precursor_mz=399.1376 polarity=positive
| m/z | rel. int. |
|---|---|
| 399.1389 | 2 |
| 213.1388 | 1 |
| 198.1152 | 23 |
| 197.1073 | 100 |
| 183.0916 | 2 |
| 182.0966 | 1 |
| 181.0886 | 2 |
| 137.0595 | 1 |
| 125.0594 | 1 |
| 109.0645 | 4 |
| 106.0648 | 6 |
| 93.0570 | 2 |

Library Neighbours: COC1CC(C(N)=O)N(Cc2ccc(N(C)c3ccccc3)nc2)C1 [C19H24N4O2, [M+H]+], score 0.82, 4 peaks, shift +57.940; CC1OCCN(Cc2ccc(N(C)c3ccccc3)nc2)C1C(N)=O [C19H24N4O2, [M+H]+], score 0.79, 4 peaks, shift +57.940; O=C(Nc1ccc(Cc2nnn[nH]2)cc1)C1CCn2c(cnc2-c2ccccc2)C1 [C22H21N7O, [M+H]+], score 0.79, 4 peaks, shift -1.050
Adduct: [M+H]+
Formula: C21H22N2O4S
Smiles: COc1ccc(OC)c(S(=O)(=O)Nc2cccc(CCc3ccccn3)c2)c1
Instrument: Orbitrap ID-X
Collision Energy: 45% (normalized)
